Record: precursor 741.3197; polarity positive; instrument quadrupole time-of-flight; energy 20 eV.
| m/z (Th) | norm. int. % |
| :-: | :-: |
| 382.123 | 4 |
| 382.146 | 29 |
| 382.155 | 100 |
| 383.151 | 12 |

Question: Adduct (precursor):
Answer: [2M+Na]+
Question: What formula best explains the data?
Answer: C19H22FN3O3
Question: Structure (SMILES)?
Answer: CC(C)COc1ccc(C(=O)N(C)CC(=O)Nc2ccc(F)cc2)cn1
